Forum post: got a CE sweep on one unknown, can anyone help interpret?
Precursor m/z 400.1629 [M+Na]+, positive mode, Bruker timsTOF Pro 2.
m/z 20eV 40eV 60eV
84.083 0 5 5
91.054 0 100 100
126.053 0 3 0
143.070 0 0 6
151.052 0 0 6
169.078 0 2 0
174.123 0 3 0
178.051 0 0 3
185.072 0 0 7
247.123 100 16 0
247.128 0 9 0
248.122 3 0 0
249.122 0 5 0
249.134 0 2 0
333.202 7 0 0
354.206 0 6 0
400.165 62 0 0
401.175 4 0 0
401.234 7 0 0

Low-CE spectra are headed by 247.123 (C17H15N2+); high-CE spectra are headed by 91.054 (C7H7+).
1. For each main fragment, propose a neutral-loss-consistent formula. 247.123 C17H15N2+; 91.054 C7H7+
2. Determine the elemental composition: C22H23N3O3
3. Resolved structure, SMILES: O=C(O)C1(CNCc2cn(Cc3ccccc3)nc2-c2ccccc2)COC1
